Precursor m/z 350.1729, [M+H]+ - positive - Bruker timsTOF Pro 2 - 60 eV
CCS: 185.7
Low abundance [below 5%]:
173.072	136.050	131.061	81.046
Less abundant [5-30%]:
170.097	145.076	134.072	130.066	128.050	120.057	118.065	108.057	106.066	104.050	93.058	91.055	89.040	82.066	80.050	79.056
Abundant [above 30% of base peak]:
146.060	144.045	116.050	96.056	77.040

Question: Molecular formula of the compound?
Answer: C18H19N7O
Question: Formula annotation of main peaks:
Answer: 134.072 C7H8N3+, 96.056 C4H6N3+, 93.058 C6H7N+, 82.066 C5H8N+, 77.040 C6H5+
Question: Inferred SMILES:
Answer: O=C(c1cn(-c2ccccc2)nn1)N1CCC(Nc2cccnn2)CC1
